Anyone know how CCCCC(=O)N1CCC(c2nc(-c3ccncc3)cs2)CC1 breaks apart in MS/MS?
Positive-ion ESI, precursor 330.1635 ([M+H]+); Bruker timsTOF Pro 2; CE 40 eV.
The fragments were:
82.066 4 C5H8N+
126.038 3 C6H8NS+
136.022 4 C7H6NS+
151.033 3
163.033 12 C8H7N2S+
189.049 8 C10H9N2S+
203.064 9 C11H11N2S+
212.119 3
213.127 3
217.080 2 C12H13N2S+
229.080 31 C13H13N2S+
244.091 15 C13H14N3S+
246.106 100 C13H16N3S+
330.165 6 C18H24N3OS+
Ion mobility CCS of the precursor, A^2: 184.9
